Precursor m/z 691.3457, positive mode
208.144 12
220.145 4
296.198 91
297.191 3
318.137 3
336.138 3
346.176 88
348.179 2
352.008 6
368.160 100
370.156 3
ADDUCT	[2M+H]+
FORMULA	C18H23N3O4
FRAGMENTS	346.176 C18H24N3O4+, 220.145 C12H18N3O+, 208.144 C11H18N3O+
SMILES	c1c(C(=O)NCc2cc(C(=O)O)c(C)o2)nn(C(C)(C)C)c1C1CC1
INSTRUMENT	Bruker timsTOF Pro 2
COLLISION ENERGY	20 eV
CCS	246.9
